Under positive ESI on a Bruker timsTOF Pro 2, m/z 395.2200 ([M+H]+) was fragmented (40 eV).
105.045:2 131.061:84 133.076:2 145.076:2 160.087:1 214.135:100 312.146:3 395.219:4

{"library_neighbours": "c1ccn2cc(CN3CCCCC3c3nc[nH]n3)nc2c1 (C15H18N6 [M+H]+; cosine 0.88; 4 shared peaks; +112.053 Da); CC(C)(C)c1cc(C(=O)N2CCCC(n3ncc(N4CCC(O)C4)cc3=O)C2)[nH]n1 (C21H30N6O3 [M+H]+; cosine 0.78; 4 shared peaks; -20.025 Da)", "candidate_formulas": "C21H26N6O2 (+2.5 ppm), C26H28F2O (+4.8 ppm), C18H36ClN2O3P (-6.3 ppm), C20H33F3O2S (-6.6 ppm), C26H26N4 (-7.7 ppm); 65 CHNOPSFCl formulas within 10 ppm", "formula": "C21H26N6O2", "fragments": "214.135 C13H16N3+; 131.061 C8H7N2+", "groups": "tertiary amine, pyridine, piperidine, morpholine, imidazole", "name": "2-[1-({imidazo[1,2-a]pyridin-2-yl}methyl)piperidin-3-yl]-5-(morpholin-4-yl)-2,3-dihydropyridazin-3-one", "smiles": "O=c1cc(N2CCOCC2)cnn1C1CCCN(Cc2cn3ccccc3n2)C1"}
